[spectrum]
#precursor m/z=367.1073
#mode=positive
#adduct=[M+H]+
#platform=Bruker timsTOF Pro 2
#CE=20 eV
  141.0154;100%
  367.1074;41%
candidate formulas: C14H26Cl2F2O2S (+0.4 ppm), C13H20F2N4O2S2 (+1.2 ppm), C18H14F4N2O2 (+2.4 ppm), C20H21ClF2S (-5.6 ppm), C17H16F2N2O5 (-7.4 ppm); 135 CHNOPSFCl formulas within 10 ppm
formula: C18H14F4N2O2
precursor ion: C18H15F4N2O2+
smiles: C(=O)(c1ccc(F)cc1F)N1CCN(C(=O)c2ccc(F)cc2F)CC1
